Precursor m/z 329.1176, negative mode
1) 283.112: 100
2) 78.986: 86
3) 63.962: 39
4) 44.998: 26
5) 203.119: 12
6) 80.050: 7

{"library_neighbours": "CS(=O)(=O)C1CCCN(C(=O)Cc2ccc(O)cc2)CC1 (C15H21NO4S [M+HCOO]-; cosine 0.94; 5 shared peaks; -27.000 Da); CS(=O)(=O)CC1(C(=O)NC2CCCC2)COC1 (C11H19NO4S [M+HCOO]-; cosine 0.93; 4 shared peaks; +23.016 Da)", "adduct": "[M+HCOO]-", "neutral_mass": "284.1195", "candidate_formulas": "C13H20N2O3S (-0.2 ppm), C16H16F4 (+2.1 ppm), C8H21ClN6OS (+2.8 ppm), C7H21N6O2PS (+3.4 ppm); 14 CHNOPSFCl formulas within 5 ppm", "formula": "C13H20N2O3S", "precursor_ion": "C14H21N2O5S-", "fragments": "283.112 C13H19N2O3S-; 203.119 C12H15N2O-; 80.050 C5H6N-; 78.986 CH3O2S-; 63.962 O2S-", "smiles": "Cc1[nH]ccc1C(=O)N1CCCC(S(C)(=O)=O)CC1", "instrument": "Orbitrap ID-X, MSn scans merged into one pseudo-MS2", "collision_energy": "NCE 15/20/40/60 merged"}
